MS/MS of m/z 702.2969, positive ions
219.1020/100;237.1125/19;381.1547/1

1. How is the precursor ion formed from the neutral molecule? [M+NH4]+
2. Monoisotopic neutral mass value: 684.2629
3. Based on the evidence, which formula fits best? C32H44O16
4. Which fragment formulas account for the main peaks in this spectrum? 237.1125 C13H17O4+; 219.1020 C13H15O3+
5. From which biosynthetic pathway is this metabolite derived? Shikimates and Phenylpropanoids > Lignans > Furanoid lignans
6. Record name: Clemastanin B
7. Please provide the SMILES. OC1C(O)C(CO)OC(Oc2ccc(CC3COC(c4ccc(OC5OC(CO)C(O)C(O)C5O)c(OC)c4)C3CO)cc2OC)C1O
8. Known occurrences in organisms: Sedum sarmentosum
9. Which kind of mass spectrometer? Orbitrap ID-X
10. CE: NCE 15%
